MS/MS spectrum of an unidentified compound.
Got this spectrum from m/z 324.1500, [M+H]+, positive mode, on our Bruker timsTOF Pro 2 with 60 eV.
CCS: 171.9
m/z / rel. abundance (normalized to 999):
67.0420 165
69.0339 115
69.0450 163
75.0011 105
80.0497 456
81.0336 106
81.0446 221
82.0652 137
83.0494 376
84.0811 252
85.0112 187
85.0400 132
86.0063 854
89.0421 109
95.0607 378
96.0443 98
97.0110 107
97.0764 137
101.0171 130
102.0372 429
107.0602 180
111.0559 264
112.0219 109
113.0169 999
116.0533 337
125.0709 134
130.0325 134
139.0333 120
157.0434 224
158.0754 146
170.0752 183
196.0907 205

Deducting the [M+H]+ adduct from the precursor gives 324.1500 - 1.0073 = 323.1427 Da.
There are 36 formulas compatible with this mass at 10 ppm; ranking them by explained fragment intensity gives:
C11H22FN5O3S 0.0 ppm, 100%
C12H26N3O3PS -1.6 ppm, 100%
C14H21N5O2S +3.5 ppm, 100%
C9H22ClN9S +6.1 ppm, 95%
Fragment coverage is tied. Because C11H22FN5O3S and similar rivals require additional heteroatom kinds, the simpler C14H21N5O2S is chosen (+3.5 ppm; RDBE 7).
Candidate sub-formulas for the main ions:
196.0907 C9H14N3S+, loss of C5H8N2O2
170.0752 C7H12N3S+, loss of C7H10N2O2
111.0559 C5H7N2O+, loss of C9H15N3OS
107.0602 C6H7N2+, loss of C8H15N3O2S
95.0607 C5H7N2+, loss of C9H15N3O2S
84.0811 C5H10N+, loss of C9H12N4O2S
83.0494 C5H7O+, loss of C9H15N5OS
81.0446 C4H5N2+, loss of C10H17N3O2S
80.0497 C5H6N+, loss of C9H16N4O2S
Fragment-to-structure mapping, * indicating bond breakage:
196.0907 *CC(*)CNc1nc(C(C)(C)C)ns1
170.0752 *CNc1nc(C(C)(C)C)ns1
111.0559 *CC(*)c1nc(C)no1
83.0494 *CC1CCC(*)O1
The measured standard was 3-tert-butyl-N-{[(2R,5S)-5-(3-methyl-1,2,4-oxadiazol-5-yl)oxolan-2-yl]methyl}-1,2,4-thiadiazol-5-amine (C14H21N5O2S), SMILES Cc1noc(C2CCC(CNc3nc(C(C)(C)C)ns3)O2)n1.
